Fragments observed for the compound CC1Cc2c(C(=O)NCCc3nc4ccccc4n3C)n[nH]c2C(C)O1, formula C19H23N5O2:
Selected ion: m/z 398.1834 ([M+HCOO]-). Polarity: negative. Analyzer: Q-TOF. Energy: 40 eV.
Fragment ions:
MAJOR [above 30% of base peak]: 194.0936 [C9H12N3O2-] 150.0663 [C7H8N3O-]
MINOR [below 5%]: 107.0596 [C6H7N2-]
Ion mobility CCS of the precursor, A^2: 274.4
